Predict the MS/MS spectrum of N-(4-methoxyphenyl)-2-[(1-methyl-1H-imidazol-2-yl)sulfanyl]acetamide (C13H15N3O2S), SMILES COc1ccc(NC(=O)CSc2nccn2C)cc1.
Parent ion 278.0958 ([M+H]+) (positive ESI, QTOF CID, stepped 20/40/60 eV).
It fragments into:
155.028 = 999 = C6H7N2OS+
127.033 = 483 = C5H7N2S+
278.096 = 197 = C13H16N3O2S+
113.017 = 116 = C4H5N2S+
95.060 = 112
83.060 = 105 = C4H7N2+
82.053 = 91 = C4H6N2+
260.085 = 79 = C13H14N3OS+
136.076 = 72 = C8H10NO+
132.045 = 70 = C8H6NO+
147.068 = 65 = C9H9NO+
121.057 = 63
71.990 = 60 = C2H2NS+
104.050 = 51 = C7H6N+
77.039 = 50 = C6H5+
93.057 = 38 = C6H7N+
93.045 = 27
CCS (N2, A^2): 162.6
